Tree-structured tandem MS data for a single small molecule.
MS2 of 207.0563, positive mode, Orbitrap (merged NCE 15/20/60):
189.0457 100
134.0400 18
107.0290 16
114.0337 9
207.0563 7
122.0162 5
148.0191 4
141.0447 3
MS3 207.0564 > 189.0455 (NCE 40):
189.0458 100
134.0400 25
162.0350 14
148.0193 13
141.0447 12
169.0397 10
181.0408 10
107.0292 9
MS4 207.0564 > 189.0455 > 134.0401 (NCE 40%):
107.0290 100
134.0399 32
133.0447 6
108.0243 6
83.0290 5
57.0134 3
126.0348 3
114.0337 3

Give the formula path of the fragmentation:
C10H8FN2O2+ -(H2O)-> C10H6FN2O+ -(C2HNO)-> C8H5FN+
ADDUCT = [M+H]+
FORMULA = C10H7FN2O2
SMILES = O=C(O)c1c(F)cccc1-n1cccn1
